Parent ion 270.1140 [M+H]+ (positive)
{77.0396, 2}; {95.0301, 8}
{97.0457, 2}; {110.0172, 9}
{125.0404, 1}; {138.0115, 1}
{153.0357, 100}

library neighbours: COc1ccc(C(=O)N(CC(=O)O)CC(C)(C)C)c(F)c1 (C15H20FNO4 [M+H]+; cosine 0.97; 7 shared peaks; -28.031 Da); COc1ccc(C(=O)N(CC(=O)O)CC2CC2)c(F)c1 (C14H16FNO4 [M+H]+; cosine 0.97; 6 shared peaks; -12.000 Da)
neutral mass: 269.1063
candidate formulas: C13H16FNO4 (+1.4 ppm), C7H20N5O2PS (-3.0 ppm), C16H15NO3 (+5.7 ppm), C11H16ClN5O (+8.9 ppm), C10H16N5O2P (+9.5 ppm); 19 CHNOPSFCl formulas within 10 ppm
formula: C13H16FNO4
fragments: 153.0357 C8H6FO2+; 110.0172 C6H3FO+; 95.0301 C6H4F+
smiles: COc1ccc(C(=O)NC(C(=O)O)C(C)C)c(F)c1
instrument: Bruker timsTOF Pro 2
collision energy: 40 eV
ccs: 156.3
